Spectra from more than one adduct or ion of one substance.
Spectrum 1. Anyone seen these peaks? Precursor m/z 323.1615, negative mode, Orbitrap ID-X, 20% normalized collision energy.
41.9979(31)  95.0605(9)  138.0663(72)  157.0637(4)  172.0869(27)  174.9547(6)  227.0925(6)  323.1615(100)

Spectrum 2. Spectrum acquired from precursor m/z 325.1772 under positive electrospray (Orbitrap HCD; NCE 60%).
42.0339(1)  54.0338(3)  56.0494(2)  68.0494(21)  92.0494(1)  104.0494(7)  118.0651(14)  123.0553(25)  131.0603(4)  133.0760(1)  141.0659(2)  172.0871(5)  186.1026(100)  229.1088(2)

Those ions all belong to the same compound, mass 324.1688 from 323.1615 as [M-H]-, 324.1699 from 325.1772 as [M+H]+.
Chemical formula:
C17H20N6O
For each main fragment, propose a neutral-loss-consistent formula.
from the [M-H]- precursor, 227.0925 C12H11N4O-; 172.0869 C10H10N3-; 138.0663 C6H8N3O-; 95.0605 C5H7N2-; 41.9979 CNO-
Any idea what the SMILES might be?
Cn1c(CCNC(=O)c2cc(C)nn2C)nnc1-c1ccccc1
